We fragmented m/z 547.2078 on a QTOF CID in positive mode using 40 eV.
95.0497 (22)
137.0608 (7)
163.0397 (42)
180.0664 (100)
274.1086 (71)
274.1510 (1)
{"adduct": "[2M+H]+", "neutral_mass": "273.1001", "formula": "C15H15NO4", "fragments": "274.1086 C15H16NO4+, 180.0664 C9H10NO3+, 163.0397 C9H7O3+, 137.0608 C8H9O2+, 95.0497 C6H7O+", "rdbe": "9", "smiles": "O=C(NCCc1ccco1)c1ccc2c(c1)OCCO2"}
